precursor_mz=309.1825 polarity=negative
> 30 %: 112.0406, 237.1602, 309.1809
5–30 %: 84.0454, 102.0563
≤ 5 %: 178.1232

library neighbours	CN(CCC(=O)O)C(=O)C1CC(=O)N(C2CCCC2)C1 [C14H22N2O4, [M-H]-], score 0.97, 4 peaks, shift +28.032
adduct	[M-H]-
formula	C16H26N2O4
groups	carboxylic acid, amide, lactam
smiles	CC1CCC(N2CC(C(=O)N(C)CCC(=O)O)CC2=O)CC1
instrument	Bruker timsTOF Pro 2
collision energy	20/40/60 eV combined
ccs	188.0
